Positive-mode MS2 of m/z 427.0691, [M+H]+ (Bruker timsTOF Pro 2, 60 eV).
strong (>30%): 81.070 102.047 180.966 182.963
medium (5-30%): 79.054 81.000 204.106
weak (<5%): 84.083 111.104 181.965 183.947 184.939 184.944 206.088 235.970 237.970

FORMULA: C18H23BrN2O3S
SMILES: c1(-c2cnc(CN(C)C3CCCCC3S(C)(=O)=O)o2)cccc(Br)c1
